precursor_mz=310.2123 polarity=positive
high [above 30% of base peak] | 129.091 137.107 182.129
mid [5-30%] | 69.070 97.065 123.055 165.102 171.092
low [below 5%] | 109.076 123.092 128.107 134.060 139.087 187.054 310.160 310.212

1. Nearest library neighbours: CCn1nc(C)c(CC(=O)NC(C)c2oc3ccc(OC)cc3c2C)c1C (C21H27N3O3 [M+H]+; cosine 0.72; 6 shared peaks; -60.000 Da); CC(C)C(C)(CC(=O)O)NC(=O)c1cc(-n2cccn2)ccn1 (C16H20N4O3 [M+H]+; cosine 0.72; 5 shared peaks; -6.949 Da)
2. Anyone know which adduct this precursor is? [M+H]+
3. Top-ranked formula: C16H27N3O3
4. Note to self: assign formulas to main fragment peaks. 182.129 C9H16N3O+, 137.107 C8H13N2+, 129.091 C7H13O2+
5. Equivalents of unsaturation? 5
6. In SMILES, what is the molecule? CCn1nc(C)c(CC(=O)NC(C)(C)CCC(=O)OC)c1C
7. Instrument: Orbitrap ID-X
8. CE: NCE 30
